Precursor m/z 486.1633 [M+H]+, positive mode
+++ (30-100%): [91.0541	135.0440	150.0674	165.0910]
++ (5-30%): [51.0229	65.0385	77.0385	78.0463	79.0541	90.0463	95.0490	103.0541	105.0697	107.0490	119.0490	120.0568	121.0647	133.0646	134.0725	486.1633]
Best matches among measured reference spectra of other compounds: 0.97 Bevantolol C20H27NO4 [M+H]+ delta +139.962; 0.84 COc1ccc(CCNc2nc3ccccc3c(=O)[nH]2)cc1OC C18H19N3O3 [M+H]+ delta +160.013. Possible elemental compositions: C25H22F3N3O4 (-0.4 ppm), C22H35Cl2F2NS2 (+0.9 ppm), C18H33ClF4NO3PS (+3.5 ppm), C17H30Cl2FN7O2S (+3.6 ppm); 167 CHNOPSFCl formulas within 5 ppm. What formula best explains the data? C25H22F3N3O4. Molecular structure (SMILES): COc1ccc(CCn2c(=O)c3ncccc3n(Cc3cccc(C(F)(F)F)c3)c2=O)cc1OC. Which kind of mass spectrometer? Orbitrap ID-X, MSn scans merged into one pseudo-MS2. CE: stepped or merged NCE 20/30/40/60.
